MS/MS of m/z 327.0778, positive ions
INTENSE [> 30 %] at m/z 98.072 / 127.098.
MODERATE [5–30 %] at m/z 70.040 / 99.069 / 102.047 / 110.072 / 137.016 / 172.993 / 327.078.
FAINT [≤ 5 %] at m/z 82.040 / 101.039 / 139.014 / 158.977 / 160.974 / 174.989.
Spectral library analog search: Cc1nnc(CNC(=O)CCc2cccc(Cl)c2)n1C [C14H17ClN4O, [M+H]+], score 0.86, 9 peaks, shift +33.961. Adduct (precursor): [M+H]+. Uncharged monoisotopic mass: 326.0701. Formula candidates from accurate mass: C14H16Cl2N4O (+1.2 ppm), C15H13F3N2OS (+1.4 ppm), C13H16ClN4O2P (+1.8 ppm), C18H7FN6 (-3.4 ppm), C9H16Cl2F4N4 (+5.2 ppm); 90 CHNOPSFCl formulas within 10 ppm. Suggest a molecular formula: C14H16Cl2N4O. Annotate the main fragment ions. 172.993 C8H7Cl2+, 137.016 C8H6Cl+, 127.098 C5H11N4+, 110.072 C5H8N3+, 102.047 C8H6+, 98.072 C4H8N3+, 82.040 C3H4N3+, 70.040 C2H4N3+. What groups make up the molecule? amide; benzene ring; aryl chloride. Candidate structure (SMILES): CCn1cnnc1CNC(=O)CCc1cccc(Cl)c1Cl. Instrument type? Bruker timsTOF Pro 2. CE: stepped 20/40/60 eV. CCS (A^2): 162.9.
